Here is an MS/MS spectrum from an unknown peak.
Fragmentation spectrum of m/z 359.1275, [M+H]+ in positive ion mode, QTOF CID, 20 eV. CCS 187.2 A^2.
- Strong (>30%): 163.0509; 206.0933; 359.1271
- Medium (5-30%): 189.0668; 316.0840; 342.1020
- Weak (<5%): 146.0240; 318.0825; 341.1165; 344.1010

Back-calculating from [M+H]+, 359.1275 - 1.0073 yields a neutral mass of 358.1202 Da.
Mass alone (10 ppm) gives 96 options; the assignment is C18H19ClN4O2, error +1.6 ppm, RDBE 11.
With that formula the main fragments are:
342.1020 C18H17ClN3O2+, loss of ammonia (H3N)
341.1165 C18H18ClN4O+, loss of water (H2O)
316.0840 C16H15ClN3O2+, loss of C2H5N
206.0933 C10H12N3O2+, loss of C8H8ClN
163.0509 C8H7N2O2+, loss of C10H13ClN2
146.0240 C8H4NO2+, loss of C10H16ClN3
Fragment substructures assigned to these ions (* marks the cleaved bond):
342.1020 *C(=O)Nc1cccc(C(=O)N2CCNCC2c2cccc(Cl)c2)c1
206.0933 *CCN(*)C(=O)c1cccc(NC(N)=O)c1
163.0509 *C(=O)c1cccc(NC(N)=O)c1
146.0240 *C(=O)Nc1cccc(C(*)=O)c1
What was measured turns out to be NC(=O)Nc1cccc(C(=O)N2CCNCC2c2cccc(Cl)c2)c1, i.e. C18H19ClN4O2.
